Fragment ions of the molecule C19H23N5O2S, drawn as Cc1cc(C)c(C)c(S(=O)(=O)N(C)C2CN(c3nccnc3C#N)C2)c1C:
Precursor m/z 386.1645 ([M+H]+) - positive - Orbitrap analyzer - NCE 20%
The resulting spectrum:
386.1640	100	C19H24N5O2S+
151.1110	22
146.0580	12	C7H6N4+
189.1002	11	C9H11N5+
57.0569	9	C3H7N+
159.0661	8	C8H7N4+
161.1065	8
133.1005	6	C10H13+
188.0927	4	C9H10N5+
145.0503	3	C7H5N4+
